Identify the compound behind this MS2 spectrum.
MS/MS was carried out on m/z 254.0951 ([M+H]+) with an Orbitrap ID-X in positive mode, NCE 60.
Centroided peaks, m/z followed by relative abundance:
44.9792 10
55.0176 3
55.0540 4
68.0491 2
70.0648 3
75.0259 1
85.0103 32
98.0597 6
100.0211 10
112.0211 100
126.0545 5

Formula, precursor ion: C11H16N3O2S+
Top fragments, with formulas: 126.0545 C6H8NO2+; 112.0211 C5H6NS+; 100.0211 C4H6NS+; 98.0597 C5H8NO+; 55.0540 C4H7+; 55.0176 C3H3O+
Identify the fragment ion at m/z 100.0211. C4H6NS+
If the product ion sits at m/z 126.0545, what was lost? C5H8N2S
Molecular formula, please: C11H15N3O2S
Rings/DBs: 6
Key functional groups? amide, lactam, thiazole
Connectivity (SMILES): Cc1ncsc1CNC(=O)C1CCNC(=O)C1
